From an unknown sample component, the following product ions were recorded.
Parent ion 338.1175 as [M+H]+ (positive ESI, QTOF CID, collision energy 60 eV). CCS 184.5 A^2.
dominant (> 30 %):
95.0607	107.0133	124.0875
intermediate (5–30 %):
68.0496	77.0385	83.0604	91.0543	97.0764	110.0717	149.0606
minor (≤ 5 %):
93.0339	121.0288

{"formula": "C15H19N3O4S", "smiles": "CN(Cc1cnn(C)c1)S(=O)(=O)c1ccc2c(c1)OCCCO2", "name": "N-methyl-N-[(1-methyl-1H-pyrazol-4-yl)methyl]-3,4-dihydro-2H-1,5-benzodioxepine-7-sulfonamide"}
